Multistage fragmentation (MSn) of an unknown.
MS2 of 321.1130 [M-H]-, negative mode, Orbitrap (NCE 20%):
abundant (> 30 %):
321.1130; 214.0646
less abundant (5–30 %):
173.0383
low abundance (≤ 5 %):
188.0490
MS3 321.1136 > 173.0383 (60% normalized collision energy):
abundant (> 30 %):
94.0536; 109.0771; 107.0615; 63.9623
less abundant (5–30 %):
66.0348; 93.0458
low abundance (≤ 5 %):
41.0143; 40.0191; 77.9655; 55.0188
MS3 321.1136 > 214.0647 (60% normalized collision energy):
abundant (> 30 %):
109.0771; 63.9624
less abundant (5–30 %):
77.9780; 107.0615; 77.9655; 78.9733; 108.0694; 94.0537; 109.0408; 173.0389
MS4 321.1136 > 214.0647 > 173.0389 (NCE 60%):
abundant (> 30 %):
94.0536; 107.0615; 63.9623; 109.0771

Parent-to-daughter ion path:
C13H17N6O2S- -(C7H8N4)-> C6H9N2O2S-
C13H17N6O2S- -(C5H5N3)-> C8H12N3O2S- -(C2H3N)-> C6H9N2O2S-
FORMULA	C13H18N6O2S
SMILES	Cc1nn(C)c(C)c1S(=O)(=O)NC1CN(c2cnccn2)C1
